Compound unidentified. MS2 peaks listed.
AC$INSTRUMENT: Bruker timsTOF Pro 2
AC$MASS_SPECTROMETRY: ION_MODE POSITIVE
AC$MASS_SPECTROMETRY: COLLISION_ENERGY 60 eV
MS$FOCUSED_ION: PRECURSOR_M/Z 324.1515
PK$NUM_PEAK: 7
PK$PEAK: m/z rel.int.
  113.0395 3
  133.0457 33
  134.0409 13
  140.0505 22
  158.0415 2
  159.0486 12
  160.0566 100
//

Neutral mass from [M+H]+: 324.1515 - 1.0073 = 323.1442 Da.
formula_candidates=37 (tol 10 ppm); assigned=C19H18FN3O; error=+2.6 ppm; rdbe=12
The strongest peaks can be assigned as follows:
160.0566 C10H7FN+, loss of C9H12N2O
159.0486 C10H6FN+, loss of C9H13N2O
Substructures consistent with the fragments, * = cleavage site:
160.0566 *Cc1cc(F)cc2cccnc12
159.0486 *Cc1cc(F)cc2cccnc12
The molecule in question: 3-(2-{[(6-fluoroquinolin-8-yl)methyl]amino}ethyl)benzamide (C19H18FN3O), SMILES NC(=O)c1cccc(CCNCc2cc(F)cc3cccnc23)c1.
